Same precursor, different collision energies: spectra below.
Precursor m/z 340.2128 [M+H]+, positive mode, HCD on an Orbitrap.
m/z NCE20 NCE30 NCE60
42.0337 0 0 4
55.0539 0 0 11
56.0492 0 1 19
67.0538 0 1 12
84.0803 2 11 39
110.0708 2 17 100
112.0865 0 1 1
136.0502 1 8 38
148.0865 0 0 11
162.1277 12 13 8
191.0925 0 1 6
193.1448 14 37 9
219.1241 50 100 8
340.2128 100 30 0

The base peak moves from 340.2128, C19H26N5O+, at the lowest energy to 110.0708, C5H8N3+, at the highest.
Fragments	219.1241 C11H15N4O+; 193.1448 C10H17N4+; 148.0865 C8H10N3+; 110.0708 C5H8N3+; 84.0803 C5H10N+; 67.0538 C5H7+; 56.0492 C3H6N+; 55.0539 C4H7+
Formula	C19H25N5O
Smiles	Cc1cc(NC2CCN(C(=O)Nc3ccc(C)c(C)c3)CC2)ncn1
